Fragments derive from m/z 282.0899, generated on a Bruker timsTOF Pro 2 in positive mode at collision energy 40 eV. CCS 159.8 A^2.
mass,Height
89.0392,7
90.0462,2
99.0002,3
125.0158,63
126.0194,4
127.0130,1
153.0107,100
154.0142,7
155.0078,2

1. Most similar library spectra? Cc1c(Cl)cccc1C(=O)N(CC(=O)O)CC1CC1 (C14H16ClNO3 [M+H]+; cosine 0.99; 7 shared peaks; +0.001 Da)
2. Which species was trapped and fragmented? [M+H]+
3. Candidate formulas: C11H17ClFNO4 (-1.4 ppm), C14H16ClNO3 (+2.7 ppm), C9H16FN3O4S (-6.9 ppm), C10H20NO4PS (-8.7 ppm), C17H12FNO2 (-9.2 ppm); 35 CHNOPSFCl formulas within 10 ppm
4. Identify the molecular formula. C14H16ClNO3
5. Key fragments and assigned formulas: 153.0107 C8H6ClO+, 125.0158 C7H6Cl+, 89.0392 C7H5+
6. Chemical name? 2-[1-(2-chloro-3-methylphenyl)-N-(cyclopropylmethyl)formamido]acetic acid
7. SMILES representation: Cc1cccc(C(=O)N(CC(=O)O)CC2CC2)c1Cl
